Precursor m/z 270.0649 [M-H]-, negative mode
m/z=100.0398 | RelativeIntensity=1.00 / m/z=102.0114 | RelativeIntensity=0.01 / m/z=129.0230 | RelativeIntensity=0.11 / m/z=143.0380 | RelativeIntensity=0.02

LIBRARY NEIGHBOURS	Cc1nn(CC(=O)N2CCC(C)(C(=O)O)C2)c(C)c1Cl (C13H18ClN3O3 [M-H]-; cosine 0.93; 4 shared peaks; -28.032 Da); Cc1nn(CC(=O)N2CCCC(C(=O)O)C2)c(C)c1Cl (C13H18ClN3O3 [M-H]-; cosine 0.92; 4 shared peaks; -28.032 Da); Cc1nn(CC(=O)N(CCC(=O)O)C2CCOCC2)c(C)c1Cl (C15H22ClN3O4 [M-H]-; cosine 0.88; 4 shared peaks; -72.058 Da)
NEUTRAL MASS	271.0724
FORMULA	C11H14ClN3O3
FRAGMENTS	129.0230 C5H6ClN2-; 100.0398 C4H6NO2-
SMILES	Cc1nn(CC(=O)NC2(C(=O)O)CC2)c(C)c1Cl
NAME	1-[2-(4-chloro-3,5-dimethyl-1H-pyrazol-1-yl)acetamido]cyclopropane-1-carboxylic acid
INSTRUMENT	Bruker timsTOF Pro 2
COLLISION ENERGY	40 eV
CCS	164.7
